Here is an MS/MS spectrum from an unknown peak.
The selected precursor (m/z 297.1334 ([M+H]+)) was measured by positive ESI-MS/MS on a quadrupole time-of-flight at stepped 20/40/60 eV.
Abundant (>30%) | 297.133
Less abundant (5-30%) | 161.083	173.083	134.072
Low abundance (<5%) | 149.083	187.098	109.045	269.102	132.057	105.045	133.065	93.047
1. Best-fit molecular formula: C14H15F3N4
2. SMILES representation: C1C2CCC2(C(F)(F)F)CN1c1nnc(C)c(C)c1C#N
